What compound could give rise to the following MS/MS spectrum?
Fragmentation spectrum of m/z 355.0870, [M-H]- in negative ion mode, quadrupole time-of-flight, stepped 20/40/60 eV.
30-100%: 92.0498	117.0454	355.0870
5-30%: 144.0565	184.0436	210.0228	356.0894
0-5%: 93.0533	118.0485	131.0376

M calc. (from [M-H]-): 355.0870 + 1.0073 = 356.0943 Da
Elemental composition C17H16N4O3S (-0.1 ppm, RDBE 12), picked from 114 formulas within 10 ppm.
Interpreting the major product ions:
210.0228 C9H8NO3S-, loss of C8H7N3
184.0436 C8H10NO2S-, loss of C9H5N3O
144.0565 C8H6N3-, loss of C9H9NO3S
Explained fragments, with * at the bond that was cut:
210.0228 *C(=O)Nc1cc(S(C)(=O)=O)ccc1C
184.0436 *Nc1cc(S(C)(=O)=O)ccc1C
144.0565 *c1cnn(-c2ccccc2)n1
Spectrum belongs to N-(5-methanesulfonyl-2-methylphenyl)-2-phenyl-2H-1,2,3-triazole-4-carboxamide (C17H16N4O3S); structure given as Cc1ccc(S(C)(=O)=O)cc1NC(=O)c1cnn(-c2ccccc2)n1.
